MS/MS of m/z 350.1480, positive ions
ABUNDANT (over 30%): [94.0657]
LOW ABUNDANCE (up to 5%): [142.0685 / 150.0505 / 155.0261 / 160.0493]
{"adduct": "[M+Na]+", "candidate_formulas": "C18H21N3O3 (+1.5 ppm), C16H23F2N3S (+2.2 ppm), C15H25N3O3S (-8.8 ppm), C13H19F2N7O (-9.6 ppm), C14H17N9O (+9.7 ppm); 36 CHNOPSFCl formulas within 10 ppm", "formula": "C18H21N3O3", "smiles": "COc1cccc2cc(C(C)NC(=O)NCc3cccn3C)oc12", "name": "3-[1-(7-methoxy-1-benzofuran-2-yl)ethyl]-1-[(1-methyl-1H-pyrrol-2-yl)methyl]urea", "instrument": "Bruker timsTOF Pro 2", "collision_energy": "60 eV", "ccs": "173.3"}
